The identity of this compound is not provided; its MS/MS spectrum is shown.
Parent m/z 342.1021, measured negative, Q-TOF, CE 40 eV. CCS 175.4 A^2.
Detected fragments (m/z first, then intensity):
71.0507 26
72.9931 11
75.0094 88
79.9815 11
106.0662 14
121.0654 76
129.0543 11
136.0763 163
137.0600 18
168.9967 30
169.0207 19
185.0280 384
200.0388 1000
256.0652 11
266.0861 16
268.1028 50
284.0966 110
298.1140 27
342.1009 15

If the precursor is [M-H]-, then M = 342.1021 + 1.0073 = 343.1094 Da.
Of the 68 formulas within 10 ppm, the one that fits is C15H21NO6S (+1.2 ppm, RDBE 6).
So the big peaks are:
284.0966 C13H18NO4S-, loss of C2H2O2
268.1028 C13H18NO3S-, loss of C2H2O3
200.0388 C8H10NO3S-, loss of C7H10O3
185.0280 C8H9O3S-, loss of C7H11NO3
121.0654 C8H9O-, loss of C7H11NO5S
75.0094 C2H3O3-, loss of C13H17NO3S
In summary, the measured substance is COCc1cccc(S(=O)(=O)N2CCC(OCC(=O)O)CC2)c1, of composition C15H21NO6S.
